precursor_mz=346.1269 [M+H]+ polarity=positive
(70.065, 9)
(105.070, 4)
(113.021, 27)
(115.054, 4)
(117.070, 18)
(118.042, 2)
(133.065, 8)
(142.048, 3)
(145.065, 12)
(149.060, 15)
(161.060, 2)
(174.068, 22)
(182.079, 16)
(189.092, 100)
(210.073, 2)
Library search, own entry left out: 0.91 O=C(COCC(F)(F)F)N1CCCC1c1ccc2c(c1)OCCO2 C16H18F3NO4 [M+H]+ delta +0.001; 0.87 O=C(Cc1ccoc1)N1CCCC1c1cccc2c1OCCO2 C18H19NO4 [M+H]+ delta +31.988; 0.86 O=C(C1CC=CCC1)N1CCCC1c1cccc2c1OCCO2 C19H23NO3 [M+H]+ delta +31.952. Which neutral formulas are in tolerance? C11H22ClF2N5OS (-1.6 ppm), C16H18F3NO4 (+2.4 ppm), C15H24NO4PS (+9.4 ppm), C14H26ClF2NS2 (+9.6 ppm); 68 CHNOPSFCl formulas within 10 ppm. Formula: C16H18F3NO4. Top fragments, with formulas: 182.079 C7H11F3NO+, 174.068 C11H10O2+, 149.060 C9H9O2+, 117.070 C9H9+, 113.021 C3H4F3O+. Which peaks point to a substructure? 70.065 = pyrrolinium (proline/pyrrolidine immonium). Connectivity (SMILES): O=C(COCC(F)(F)F)N1CCCC1c1cccc2c1OCCO2. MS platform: Bruker timsTOF Pro 2. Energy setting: 40 eV. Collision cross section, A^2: 169.3.
